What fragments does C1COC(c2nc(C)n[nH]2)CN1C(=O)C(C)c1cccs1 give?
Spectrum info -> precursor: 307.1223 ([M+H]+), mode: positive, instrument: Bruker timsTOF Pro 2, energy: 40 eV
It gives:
above 30% of base peak: m/z 111.0270 [C6H7S+]
5-30%: m/z 98.0719 [C4H8N3+] / 126.0667 [C5H8N3O+] / 139.0217 [C7H7OS+] / 169.1088 [C7H13N4O+]
below 5%: m/z 77.0395 / 86.0605 [C4H8NO+] / 224.0744 [C11H14NO2S+]
Ion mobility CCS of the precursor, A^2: 163.7
